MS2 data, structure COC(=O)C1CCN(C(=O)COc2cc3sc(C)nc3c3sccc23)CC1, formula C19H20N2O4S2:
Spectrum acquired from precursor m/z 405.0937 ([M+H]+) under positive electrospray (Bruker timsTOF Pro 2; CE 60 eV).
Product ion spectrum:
82.065  36; 113.060  14; 151.975  48; 164.983  15; 191.994  18; 219.989  20; 220.997  100; 234.004  15
